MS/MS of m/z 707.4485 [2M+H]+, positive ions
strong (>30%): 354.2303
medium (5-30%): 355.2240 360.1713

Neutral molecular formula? C20H27N5O. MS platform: Bruker timsTOF Pro 2. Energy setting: 40 eV. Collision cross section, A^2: 258.5.
